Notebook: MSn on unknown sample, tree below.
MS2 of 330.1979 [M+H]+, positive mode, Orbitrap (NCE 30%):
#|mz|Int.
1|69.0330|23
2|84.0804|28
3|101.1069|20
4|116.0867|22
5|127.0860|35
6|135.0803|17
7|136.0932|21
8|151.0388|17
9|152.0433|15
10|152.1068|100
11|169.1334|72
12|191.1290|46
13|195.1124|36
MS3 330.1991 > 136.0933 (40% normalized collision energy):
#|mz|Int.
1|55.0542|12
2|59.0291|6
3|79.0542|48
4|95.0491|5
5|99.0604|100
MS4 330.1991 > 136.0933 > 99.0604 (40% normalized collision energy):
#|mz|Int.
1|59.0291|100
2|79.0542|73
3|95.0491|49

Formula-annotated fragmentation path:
C16H26F2N3O2+ -(C10H14N2O2)-> C6H12F2N+ -(FH4N)-> C6H8F+
1. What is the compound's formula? C16H25F2N3O2
2. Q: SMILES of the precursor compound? O=C(NC1CCN(C(=O)C2CC2)CC1)NC1CCC(F)(F)CC1
